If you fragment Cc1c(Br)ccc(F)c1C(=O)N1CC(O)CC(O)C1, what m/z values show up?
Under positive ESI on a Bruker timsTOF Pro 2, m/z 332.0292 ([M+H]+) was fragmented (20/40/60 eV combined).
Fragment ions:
100.077, int 37 C5H10NO+
107.030, int 92 C7H4F+
108.038, int 159 C7H5F+
186.956, int 303 C7H5BrF+
214.951, int 999 C8H5BrFO+
314.018, int 99 C13H14BrFNO2+
332.030, int 211 C13H16BrFNO3+
